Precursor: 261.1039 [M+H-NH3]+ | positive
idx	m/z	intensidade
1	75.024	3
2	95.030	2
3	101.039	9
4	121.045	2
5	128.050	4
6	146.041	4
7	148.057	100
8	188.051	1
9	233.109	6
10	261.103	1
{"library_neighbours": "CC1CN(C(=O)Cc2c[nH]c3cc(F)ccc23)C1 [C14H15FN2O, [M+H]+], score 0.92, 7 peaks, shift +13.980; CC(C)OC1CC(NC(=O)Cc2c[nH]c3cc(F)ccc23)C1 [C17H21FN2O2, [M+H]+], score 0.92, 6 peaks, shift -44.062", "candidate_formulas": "C6H18ClF2N7O (+0.8 ppm), C9H19F4N3S (-1.5 ppm), C14H16FN3O2 (+1.9 ppm); 17 CHNOPSFCl formulas within 10 ppm", "formula": "C14H16FN3O2", "name": "2-[N-ethyl-2-(5-fluoro-1H-indol-3-yl)acetamido]acetamide", "smiles": "CCN(CC(N)=O)C(=O)Cc1c[nH]c2ccc(F)cc12", "instrument": "Bruker timsTOF Pro 2", "collision_energy": "20/40/60 eV combined", "ccs": "156.6"}
